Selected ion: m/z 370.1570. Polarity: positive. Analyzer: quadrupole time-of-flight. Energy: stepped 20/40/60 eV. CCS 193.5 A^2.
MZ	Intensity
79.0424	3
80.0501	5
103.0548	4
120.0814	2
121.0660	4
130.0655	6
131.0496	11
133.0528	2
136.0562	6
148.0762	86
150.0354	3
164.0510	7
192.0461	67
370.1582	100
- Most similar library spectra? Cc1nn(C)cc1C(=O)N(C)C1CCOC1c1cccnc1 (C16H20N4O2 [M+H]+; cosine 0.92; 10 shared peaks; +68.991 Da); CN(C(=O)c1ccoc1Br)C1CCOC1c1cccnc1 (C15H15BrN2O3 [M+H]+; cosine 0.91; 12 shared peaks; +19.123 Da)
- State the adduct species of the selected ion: [M+H]+
- Formula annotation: C20H20FN3O3
- Elemental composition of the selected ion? C20H21FN3O3+
- Mass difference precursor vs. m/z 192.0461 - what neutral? C10H14N2O
- Contained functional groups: amide; lactam; benzene ring; pyridine; aryl fluoride
- Molecular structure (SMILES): CN(C(=O)c1cc2c(cc1F)NC(=O)CC2)C1CCOC1c1cccnc1
